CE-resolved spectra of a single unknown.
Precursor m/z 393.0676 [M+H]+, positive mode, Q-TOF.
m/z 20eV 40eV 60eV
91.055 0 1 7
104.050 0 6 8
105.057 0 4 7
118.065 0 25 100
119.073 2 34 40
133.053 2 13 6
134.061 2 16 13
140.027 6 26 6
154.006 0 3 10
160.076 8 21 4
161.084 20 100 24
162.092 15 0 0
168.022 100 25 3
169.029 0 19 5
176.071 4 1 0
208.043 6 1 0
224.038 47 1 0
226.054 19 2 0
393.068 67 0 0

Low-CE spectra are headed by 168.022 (C8H7ClNO+); high-CE spectra are headed by 118.065 (C8H8N+).
{"fragments": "226.054 C10H12NO3S+, 224.038 C10H10NO3S+, 168.022 C8H7ClNO+, 162.092 C10H12NO+, 160.076 C10H10NO+, 140.027 C7H7ClN+, 134.061 C8H8NO+, 119.073 C8H9N+", "formula": "C18H17ClN2O4S", "smiles": "CC(=O)N1CCc2cc(S(=O)(=O)N3CCOc4c(Cl)cccc43)ccc21"}
